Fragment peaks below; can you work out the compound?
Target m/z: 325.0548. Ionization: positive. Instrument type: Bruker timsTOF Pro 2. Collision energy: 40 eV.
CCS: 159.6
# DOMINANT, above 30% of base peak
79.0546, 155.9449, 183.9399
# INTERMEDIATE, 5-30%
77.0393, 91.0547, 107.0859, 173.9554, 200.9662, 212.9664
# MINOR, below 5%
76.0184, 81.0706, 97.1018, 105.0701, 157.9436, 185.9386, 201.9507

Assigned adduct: [M+H]+. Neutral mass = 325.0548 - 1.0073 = 324.0475 Da.
The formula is C14H17BrN2O2 (+0.6 ppm, RDBE 7).
Diagnostic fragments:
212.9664 C7H6BrN2O+, loss of C7H12O
200.9662 C6H6BrN2O+, loss of C8H12O
183.9399 C6H3BrNO+, loss of C8H15NO
155.9449 C5H3BrN+, loss of C9H15NO2
107.0859 C8H11+, loss of C6H7BrN2O2
91.0547 C7H7+, loss of C7H11BrN2O2
79.0546 C6H7+, loss of C8H11BrN2O2
77.0393 C6H5+, loss of C8H13BrN2O2
Here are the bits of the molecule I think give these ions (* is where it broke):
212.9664 *CN(*)C(=O)c1ncccc1Br
200.9662 *N(*)C(=O)c1ncccc1Br
183.9399 *C(=O)c1ncccc1Br
155.9449 *c1ncccc1Br
On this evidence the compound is 1-(3-bromopyridine-2-carbonyl)-1-azaspiro[4.4]nonan-4-ol (C14H17BrN2O2), SMILES O=C(c1ncccc1Br)N1CCC(O)C12CCCC2.
